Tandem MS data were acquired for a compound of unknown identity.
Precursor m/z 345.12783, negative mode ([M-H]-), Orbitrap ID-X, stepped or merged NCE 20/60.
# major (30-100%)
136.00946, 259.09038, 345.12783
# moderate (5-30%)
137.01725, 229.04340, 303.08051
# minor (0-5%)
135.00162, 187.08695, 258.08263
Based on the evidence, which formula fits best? C18H22N2O3S
Tentative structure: Cc1c(C(=O)OC(C)C)sc(NC(=O)C2CC3CCC2C3)c1C#N
